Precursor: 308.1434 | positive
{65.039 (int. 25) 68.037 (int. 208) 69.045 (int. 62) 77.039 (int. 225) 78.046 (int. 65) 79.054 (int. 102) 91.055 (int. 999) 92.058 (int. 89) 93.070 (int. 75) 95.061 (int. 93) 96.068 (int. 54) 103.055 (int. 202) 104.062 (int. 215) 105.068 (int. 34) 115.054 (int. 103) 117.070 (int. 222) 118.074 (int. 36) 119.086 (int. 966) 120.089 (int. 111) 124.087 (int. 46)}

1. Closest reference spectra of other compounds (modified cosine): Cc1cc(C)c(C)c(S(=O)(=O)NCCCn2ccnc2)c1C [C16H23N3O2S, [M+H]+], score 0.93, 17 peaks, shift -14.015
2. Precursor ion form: [M+H]+
3. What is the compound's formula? C15H21N3O2S
4. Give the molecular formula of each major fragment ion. 119.086 C9H11+, 117.070 C9H9+, 77.039 C6H5+
5. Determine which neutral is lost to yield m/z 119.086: C6H11N3O2S
6. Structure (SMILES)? Cc1cc(C)c(S(=O)(=O)NCCCn2ccnc2)c(C)c1
7. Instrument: Bruker timsTOF Pro 2
8. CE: 60 eV
9. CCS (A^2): 171.2
